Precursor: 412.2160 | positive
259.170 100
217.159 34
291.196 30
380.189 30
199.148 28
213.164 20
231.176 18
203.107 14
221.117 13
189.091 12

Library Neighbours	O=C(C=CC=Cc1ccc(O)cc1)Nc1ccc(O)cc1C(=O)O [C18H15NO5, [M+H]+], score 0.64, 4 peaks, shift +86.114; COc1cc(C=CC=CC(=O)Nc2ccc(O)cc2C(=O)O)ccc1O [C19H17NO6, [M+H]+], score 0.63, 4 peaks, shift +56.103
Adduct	[M+H-H2O]+
Formula	C21H35NO6S
Fragments	380.189 C20H30NO4S+, 291.196 C18H27O3+, 259.170 C17H23O2+, 231.176 C16H23O+
Class	Phenylpropanoids and polyketides > Macrolides and analogues
Smiles	COC1C=CC(C)(O)C(SCC(N)C(=O)O)CC(=O)OC(C)C(C)CCC=C1C
Instrument	Orbitrap ID-X
Collision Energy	20% (normalized)
